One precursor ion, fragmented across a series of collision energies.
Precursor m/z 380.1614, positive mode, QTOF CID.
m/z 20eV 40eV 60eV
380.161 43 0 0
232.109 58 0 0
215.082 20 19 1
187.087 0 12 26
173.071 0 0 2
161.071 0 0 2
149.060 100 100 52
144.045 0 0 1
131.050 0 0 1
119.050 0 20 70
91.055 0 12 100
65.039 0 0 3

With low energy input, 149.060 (C9H9O2+) is the prominent product ion; with high energy input, 91.055 (C7H7+) is.
ADDUCT: [M+H]+
FRAGMENTS: 232.109 C12H14N3O2+, 215.082 C12H11N2O2+, 187.087 C11H11N2O+, 149.060 C9H9O2+, 119.050 C8H7O+, 91.055 C7H7+
FORMULA: C21H21N3O4
SMILES: CC(NC(=O)CCCc1nc2ccccc2c(=O)[nH]1)c1ccc2c(c1)OCO2
NAME: N-[1-(1,3-dioxaindan-5-yl)ethyl]-4-(4-oxo-3,4-dihydroquinazolin-2-yl)butanamide
